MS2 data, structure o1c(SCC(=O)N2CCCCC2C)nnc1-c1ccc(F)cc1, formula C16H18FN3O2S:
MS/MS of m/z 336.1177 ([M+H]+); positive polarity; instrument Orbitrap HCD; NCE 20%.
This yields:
100.1119 : 999
336.1166 : 885
177.0458 : 828
237.0127 : 530
172.0790 : 360
126.0911 : 170
140.1068 : 158
98.0963 : 127
215.0848 : 67
230.0730 : 42
125.0147 : 33
167.0849 : 32
121.0449 : 29
123.0246 : 27
181.0641 : 26
